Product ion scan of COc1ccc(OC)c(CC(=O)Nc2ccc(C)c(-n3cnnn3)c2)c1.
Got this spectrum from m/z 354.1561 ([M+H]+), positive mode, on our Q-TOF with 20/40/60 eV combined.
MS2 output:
77.039 ... 119 = C6H5+ / 78.047 ... 56 = C6H6+ / 91.055 ... 282 = C7H7+ / 121.065 ... 575 = C8H9O+ / 123.081 ... 78 = C8H11O+ / 148.087 ... 288 / 151.076 ... 1000 = C9H11O2+
CCS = 262.4
